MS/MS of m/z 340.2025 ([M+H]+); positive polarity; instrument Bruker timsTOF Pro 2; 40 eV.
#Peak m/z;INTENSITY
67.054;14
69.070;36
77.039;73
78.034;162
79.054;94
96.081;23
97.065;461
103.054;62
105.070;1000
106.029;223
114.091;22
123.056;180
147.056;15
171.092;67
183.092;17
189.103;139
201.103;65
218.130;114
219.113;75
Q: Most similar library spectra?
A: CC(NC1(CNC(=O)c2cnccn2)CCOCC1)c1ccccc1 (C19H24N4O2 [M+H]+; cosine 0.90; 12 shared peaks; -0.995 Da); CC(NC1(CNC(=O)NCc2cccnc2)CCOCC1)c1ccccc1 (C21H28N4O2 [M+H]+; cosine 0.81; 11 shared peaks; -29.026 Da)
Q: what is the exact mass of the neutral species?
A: 339.1947
Q: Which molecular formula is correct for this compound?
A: C20H25N3O2
Q: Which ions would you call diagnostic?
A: 77.039 = phenyl
Q: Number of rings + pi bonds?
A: 10
Q: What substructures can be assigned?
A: amide; secondary amine; benzene ring; pyridine
Q: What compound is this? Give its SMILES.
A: CC(NC1(CNC(=O)c2ccccn2)CCOCC1)c1ccccc1
